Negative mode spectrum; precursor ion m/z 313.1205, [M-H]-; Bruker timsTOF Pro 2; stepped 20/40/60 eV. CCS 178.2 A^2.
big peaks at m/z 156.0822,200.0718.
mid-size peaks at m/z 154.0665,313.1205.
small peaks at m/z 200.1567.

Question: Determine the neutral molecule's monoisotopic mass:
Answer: 314.1267
Question: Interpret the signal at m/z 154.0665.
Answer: C11H8N-
Question: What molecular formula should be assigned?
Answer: C17H18N2O4
Question: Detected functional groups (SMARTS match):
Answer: carboxylic acid; amide; benzene ring; morpholine
Question: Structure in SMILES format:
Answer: Cn1c(C(=O)N2CCOCC2C(=O)O)ccc1-c1ccccc1
